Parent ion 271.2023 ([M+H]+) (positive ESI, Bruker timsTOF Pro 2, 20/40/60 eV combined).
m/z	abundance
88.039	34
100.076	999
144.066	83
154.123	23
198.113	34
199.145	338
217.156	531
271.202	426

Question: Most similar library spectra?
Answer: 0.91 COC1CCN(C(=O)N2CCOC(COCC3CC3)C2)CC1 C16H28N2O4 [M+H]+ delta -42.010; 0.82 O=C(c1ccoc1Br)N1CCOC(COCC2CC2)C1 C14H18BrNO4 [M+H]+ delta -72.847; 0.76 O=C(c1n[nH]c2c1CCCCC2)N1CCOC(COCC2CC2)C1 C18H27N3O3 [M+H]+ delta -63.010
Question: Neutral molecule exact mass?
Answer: 270.1943
Question: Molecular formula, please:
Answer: C14H26N2O3
Question: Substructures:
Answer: urea, morpholine
Question: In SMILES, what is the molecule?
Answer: CC(C)N(C)C(=O)N1CCOC(COCC2CC2)C1
Question: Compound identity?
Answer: 2-[(cyclopropylmethoxy)methyl]-N-methyl-N-(propan-2-yl)morpholine-4-carboxamide
